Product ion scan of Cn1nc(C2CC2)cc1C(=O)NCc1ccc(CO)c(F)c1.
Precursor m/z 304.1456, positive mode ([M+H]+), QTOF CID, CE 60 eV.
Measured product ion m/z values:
tall [>30%]: m/z 91.054 [C7H7+] 95.061 [C5H7N2+] 109.045 [C7H6F+]
medium [5-30%]: m/z 75.023 [C6H3+] 80.049 81.044 [C4H5N2+] 83.029 83.060 [C4H7N2+] 95.029 [C6H4F+] 96.037 [C6H5F+] 111.061 [C7H8F+] 139.050 149.071 [C8H9N2O+]
short [<5%]: m/z 65.038 81.057 94.065
